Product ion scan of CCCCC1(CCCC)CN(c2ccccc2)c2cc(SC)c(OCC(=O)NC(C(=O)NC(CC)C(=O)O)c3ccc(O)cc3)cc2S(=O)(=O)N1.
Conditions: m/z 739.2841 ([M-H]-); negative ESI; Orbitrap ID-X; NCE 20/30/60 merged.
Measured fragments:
+ (<5%): 188.035,147.032,121.029 | ++ (5-30%): 234.076,95.050 | +++ (>30%): 190.086,123.044,133.029
